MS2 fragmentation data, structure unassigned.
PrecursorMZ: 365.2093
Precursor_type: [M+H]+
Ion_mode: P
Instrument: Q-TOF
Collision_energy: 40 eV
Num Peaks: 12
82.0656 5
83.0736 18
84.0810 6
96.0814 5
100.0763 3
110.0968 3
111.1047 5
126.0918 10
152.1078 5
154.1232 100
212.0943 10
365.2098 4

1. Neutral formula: C20H24N6O
2. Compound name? 1-(oxolan-3-yl)-N-{5-phenyl-[1,2,4]triazolo[1,5-a]pyrimidin-7-yl}piperidin-4-amine
3. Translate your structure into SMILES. c1ccc(-c2cc(NC3CCN(C4CCOC4)CC3)n3ncnc3n2)cc1
